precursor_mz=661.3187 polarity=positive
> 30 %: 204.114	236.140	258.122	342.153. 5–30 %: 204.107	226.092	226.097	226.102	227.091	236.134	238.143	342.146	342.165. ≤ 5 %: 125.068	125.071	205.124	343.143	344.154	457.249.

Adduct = [2M+Na]+
Formula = C15H21N5O3
Precursor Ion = C30H42N10NaO6+
Groups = methoxy, tertiary amine, pyrrolidine, pyrimidine
Smiles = CCc1cc(O)nc(CN2CC(OC)CC2c2nc(C)no2)n1
Name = 6-ethyl-2-{[(2R,4S)-4-methoxy-2-(3-methyl-1,2,4-oxadiazol-5-yl)pyrrolidin-1-yl]methyl}pyrimidin-4-ol
Instrument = Bruker timsTOF Pro 2
Collision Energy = 60 eV
Ccs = 257.3
